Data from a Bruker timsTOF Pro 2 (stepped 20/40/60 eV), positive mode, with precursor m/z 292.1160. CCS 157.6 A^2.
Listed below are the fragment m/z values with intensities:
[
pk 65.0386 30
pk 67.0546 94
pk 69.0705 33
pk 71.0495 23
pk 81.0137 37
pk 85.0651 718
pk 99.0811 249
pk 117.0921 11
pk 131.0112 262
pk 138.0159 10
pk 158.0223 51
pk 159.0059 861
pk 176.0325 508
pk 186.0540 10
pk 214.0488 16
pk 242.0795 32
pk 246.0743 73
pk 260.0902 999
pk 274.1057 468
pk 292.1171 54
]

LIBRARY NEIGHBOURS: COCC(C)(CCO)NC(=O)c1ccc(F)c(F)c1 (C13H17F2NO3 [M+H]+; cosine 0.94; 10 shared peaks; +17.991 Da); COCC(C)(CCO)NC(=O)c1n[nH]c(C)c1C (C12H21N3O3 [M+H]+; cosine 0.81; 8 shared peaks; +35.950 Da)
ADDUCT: [M+H]+
NEUTRAL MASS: 291.1082
FORMULA: C13H16F3NO3
PRECURSOR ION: C13H17F3NO3+
FRAGMENTS: 274.1057 C13H15F3NO2+; 260.0902 C12H13F3NO2+; 176.0325 C7H5F3NO+; 159.0059 C7H2F3O+; 131.0112 C6H2F3+; 99.0811 C6H11O+; 85.0651 C5H9O+; 67.0546 C5H7+
SMILES: COCC(C)(CCO)NC(=O)c1cc(F)c(F)cc1F
